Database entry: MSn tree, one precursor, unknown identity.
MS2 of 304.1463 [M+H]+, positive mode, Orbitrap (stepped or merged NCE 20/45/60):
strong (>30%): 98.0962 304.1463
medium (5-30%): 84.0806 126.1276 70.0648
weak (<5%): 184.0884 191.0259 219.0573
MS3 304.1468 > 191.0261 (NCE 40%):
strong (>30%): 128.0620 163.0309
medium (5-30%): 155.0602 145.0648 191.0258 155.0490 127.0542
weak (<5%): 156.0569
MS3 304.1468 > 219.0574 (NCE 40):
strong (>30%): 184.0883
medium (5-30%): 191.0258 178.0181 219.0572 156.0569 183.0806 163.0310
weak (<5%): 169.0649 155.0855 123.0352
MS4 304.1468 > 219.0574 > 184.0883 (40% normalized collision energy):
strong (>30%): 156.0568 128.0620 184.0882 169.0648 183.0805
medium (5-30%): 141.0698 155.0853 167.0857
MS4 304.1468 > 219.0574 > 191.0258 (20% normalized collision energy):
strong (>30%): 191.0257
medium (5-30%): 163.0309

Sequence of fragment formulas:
C18H23ClNO+ -(C7H15N)-> C11H8ClO+
C18H23ClNO+ -(C5H11N)-> C13H12ClO+ -(Cl)-> C13H12O+
C18H23ClNO+ -(C5H11N)-> C13H12ClO+ -(C2H4)-> C11H8ClO+
formula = C18H22ClNO
smiles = Clc1ccc(OCCCN2CCCCC2)c2ccccc12
name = 4-chloro-1-naphthyl 3-(1-piperidinyl)propyl ether
